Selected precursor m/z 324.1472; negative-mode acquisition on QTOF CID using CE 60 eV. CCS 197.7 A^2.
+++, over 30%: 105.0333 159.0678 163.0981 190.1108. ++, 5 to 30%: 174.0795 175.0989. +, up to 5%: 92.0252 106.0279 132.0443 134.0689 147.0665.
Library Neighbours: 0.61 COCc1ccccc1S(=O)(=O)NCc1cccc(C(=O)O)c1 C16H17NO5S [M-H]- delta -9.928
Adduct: [M-H]-
Neutral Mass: 325.1539
Candidate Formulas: C17H19N5O2 (+1.9 ppm), C16H24ClN3O2 (-3.8 ppm), C9H24ClN9S (-5.9 ppm), C15H29Cl2NO2 (-9.4 ppm); 30 CHNOPSFCl formulas within 10 ppm
Formula: C17H19N5O2
Fragments: 190.1108 C9H12N5-, 159.0678 C8H7N4-, 105.0333 C7H5O-
Rdbe: 11
Groups: carboxylic acid; benzene ring
Smiles: c1cc(CNc2ccc3nnc(C(C)(C)C)n3n2)ccc1C(=O)O
Name: 4-[({3-tert-butyl-[1,2,4]triazolo[4,3-b]pyridazin-6-yl}amino)methyl]benzoic acid
